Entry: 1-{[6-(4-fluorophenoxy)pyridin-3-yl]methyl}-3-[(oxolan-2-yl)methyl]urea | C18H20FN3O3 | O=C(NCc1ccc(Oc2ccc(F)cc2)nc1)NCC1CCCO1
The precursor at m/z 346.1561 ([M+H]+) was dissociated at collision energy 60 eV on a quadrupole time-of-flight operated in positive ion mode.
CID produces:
- s [>30%]: 78.034,95.030,96.037,105.045,106.030,122.041,133.040,174.072,202.067,203.075,245.073
- m [5-30%]: 85.065,108.045,127.055,151.050,154.066
Ion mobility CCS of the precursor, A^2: 188.7
